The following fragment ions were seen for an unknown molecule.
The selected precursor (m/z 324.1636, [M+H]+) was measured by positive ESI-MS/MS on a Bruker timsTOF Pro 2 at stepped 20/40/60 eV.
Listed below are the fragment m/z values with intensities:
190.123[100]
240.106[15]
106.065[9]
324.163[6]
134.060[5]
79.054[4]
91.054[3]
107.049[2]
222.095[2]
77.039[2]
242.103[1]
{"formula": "C17H25NO3S", "rdbe": "6", "groups": "amide; benzene ring", "smiles": "CC(C)(C)C(=O)Nc1cccc(CS(=O)C2CCOCC2)c1"}
